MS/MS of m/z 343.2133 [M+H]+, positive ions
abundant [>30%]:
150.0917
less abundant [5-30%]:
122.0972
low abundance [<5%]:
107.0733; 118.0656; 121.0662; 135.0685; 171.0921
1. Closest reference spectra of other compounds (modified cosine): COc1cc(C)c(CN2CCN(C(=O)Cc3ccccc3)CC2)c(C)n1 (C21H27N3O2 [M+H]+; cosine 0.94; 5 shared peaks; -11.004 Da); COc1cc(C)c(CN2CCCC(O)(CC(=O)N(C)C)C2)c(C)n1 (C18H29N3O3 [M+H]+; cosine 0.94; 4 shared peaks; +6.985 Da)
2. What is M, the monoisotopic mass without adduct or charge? 342.2056
3. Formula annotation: C19H26N4O2
4. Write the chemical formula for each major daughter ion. 150.0917 C9H12NO+, 122.0972 C8H12N+, 107.0733 C7H9N+
5. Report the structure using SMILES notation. COc1cc(C)c(CN2CC3CCCC3(c3nnc(C)o3)C2)c(C)n1
6. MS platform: Bruker timsTOF Pro 2
7. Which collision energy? 40 eV
8. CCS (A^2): 184.7
